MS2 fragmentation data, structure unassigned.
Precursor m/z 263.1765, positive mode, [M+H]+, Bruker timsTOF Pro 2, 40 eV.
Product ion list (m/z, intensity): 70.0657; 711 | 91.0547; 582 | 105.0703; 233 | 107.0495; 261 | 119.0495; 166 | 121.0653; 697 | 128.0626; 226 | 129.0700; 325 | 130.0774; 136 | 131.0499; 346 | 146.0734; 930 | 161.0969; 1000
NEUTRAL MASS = 262.1681
PRECURSOR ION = C15H23N2O2+
FRAGMENTS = 161.0969 C11H13O+; 146.0734 C10H10O+; 131.0499 C9H7O+; 129.0700 C10H9+; 121.0653 C8H9O+; 107.0495 C7H7O+; 91.0547 C7H7+; 70.0657 C4H8N+
DIAGNOSTIC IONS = 91.0547 = benzyl/tropylium, 70.0657 = pyrrolinium (proline/pyrrolidine immonium)
FORMULA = C15H22N2O2
RDBE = 6
GROUPS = methoxy, urea, benzene ring, pyrrolidine
SMILES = C1CC(c2ccc(OC)cc2)N(C(=O)NCCC)C1
